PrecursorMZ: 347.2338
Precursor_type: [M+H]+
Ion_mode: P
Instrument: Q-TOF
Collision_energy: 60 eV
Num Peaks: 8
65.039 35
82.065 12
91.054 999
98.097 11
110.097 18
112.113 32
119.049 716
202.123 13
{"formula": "C20H30N2O3", "precursor_ion": "C20H31N2O3+", "smiles": "Cc1ccccc1C(=O)NC1CCN(CCOCC2CCCO2)CC1"}
